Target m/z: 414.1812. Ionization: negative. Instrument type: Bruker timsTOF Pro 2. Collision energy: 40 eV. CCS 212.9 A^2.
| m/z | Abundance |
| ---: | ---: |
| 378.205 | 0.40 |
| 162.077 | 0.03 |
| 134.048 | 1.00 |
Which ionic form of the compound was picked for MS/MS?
[M+Cl]-
Candidate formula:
C20H25N7O
Losses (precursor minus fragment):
ClH (hydrogen chloride) to 378.205
Putative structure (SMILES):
CC(C(=O)Nc1cccc(CN2CCCCC2)c1)n1cnc2c(N)ncnc21
